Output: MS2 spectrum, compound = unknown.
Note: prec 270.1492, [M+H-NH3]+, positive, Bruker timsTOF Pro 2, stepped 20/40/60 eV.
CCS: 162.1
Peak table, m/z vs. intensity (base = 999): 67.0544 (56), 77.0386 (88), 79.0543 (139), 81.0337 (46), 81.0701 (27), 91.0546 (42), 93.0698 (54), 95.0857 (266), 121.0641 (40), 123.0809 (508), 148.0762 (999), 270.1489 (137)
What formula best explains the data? C17H22N2O2
2D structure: NCc1ccc2c(c1)OCCN2C(=O)C1C2CCCCC21
